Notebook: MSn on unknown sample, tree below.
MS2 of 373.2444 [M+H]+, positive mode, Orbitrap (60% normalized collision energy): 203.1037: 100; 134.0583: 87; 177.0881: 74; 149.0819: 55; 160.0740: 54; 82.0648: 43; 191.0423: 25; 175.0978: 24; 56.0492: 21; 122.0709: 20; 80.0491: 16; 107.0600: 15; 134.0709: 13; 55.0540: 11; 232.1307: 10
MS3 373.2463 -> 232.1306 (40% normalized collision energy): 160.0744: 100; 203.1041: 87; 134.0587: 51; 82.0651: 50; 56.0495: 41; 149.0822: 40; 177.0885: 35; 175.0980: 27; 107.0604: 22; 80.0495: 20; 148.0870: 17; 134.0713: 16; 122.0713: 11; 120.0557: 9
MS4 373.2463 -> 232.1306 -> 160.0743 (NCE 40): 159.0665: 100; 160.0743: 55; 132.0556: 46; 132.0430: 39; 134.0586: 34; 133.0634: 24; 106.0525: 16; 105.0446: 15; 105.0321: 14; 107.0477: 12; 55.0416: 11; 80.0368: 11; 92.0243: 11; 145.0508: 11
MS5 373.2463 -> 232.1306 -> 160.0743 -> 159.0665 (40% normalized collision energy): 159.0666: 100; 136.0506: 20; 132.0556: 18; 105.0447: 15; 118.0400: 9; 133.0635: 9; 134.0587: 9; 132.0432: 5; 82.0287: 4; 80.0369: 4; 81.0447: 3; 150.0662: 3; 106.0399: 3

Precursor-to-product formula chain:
C18H29N8O+ -(C8H15NO)-> C10H14N7+
{"formula": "C18H28N8O", "smiles": "CC1CCC(NC(=O)CN2CCN(c3ncnc4c3nnn4C)CC2)CC1"}
